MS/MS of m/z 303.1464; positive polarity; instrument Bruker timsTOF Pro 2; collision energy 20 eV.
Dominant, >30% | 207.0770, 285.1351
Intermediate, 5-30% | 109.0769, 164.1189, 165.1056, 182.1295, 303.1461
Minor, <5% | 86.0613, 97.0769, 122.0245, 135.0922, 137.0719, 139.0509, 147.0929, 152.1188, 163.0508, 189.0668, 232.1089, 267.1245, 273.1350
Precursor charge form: [M+H]+
Formula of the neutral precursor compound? C15H18N4O3
Losses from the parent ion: H2O (water) to 285.1351
Connectivity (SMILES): Cc1nn(C)cc1C1OCCC1NC(=O)c1ncccc1O
